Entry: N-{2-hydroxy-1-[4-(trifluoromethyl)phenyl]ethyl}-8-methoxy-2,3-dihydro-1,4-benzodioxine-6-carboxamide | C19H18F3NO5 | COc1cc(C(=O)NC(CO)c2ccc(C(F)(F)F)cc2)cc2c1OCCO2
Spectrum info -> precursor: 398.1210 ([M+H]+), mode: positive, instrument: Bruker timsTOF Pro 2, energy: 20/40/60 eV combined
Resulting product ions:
#peak_mz  int  Ion
193.0499  100  C10H9O4+
165.0548  14  C9H9O3+
137.0236  8  C7H5O3+
398.1220  7  C19H19F3NO5+
107.0129  6  C6H3O2+
167.0702  5  C9H11O3+
109.0285  3  C6H5O2+
Collision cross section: 195.3
